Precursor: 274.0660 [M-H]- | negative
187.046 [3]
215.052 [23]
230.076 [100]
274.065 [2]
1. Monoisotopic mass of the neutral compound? 275.0728
2. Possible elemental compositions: C13H13N3O2S (+1.6 ppm), C18H10FNO (-5.0 ppm), C10H11F2N3O4 (+5.5 ppm); 34 CHNOPSFCl formulas within 10 ppm
3. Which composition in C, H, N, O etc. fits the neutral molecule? C13H13N3O2S
4. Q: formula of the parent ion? C13H12N3O2S-
5. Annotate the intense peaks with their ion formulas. 230.076 C12H12N3S-
6. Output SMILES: C1CCc2ccc(-c3n[nH]c(SCC(=O)O)n3)cc21
7. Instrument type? Bruker timsTOF Pro 2
8. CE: 20 eV
9. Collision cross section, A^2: 167.3
